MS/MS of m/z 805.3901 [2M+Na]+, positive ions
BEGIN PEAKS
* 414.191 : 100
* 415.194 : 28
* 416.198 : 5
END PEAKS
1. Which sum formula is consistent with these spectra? C22H25N5O2
2. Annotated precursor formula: C44H50N10NaO4+
3. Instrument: Bruker timsTOF Pro 2
4. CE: 20 eV
5. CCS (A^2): 288.8
